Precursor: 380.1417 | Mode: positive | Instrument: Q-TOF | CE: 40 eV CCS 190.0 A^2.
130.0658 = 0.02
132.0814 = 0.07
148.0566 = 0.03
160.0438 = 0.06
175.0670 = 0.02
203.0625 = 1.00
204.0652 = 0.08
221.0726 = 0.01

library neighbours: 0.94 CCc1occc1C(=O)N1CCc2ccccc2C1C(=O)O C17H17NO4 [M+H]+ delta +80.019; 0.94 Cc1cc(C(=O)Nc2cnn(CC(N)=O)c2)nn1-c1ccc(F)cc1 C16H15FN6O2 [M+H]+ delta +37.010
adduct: [M+H]+
candidate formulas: C21H18FN3O3 (+3.2 ppm), C18H23Cl2N5 (+3.6 ppm), C11H16F3N9O3 (+4.2 ppm), C10H27Cl2N7O2S (+5.3 ppm), C13H25F3NO6P (-7.2 ppm); 113 CHNOPSFCl formulas within 10 ppm
formula: C21H18FN3O3
fragments: 203.0625 C11H8FN2O+; 160.0438 C9H5FN2+
smiles: c1cccc2c1CC(C(=O)O)N(C(=O)c1ccn(-c3ccc(F)cc3C)n1)C2
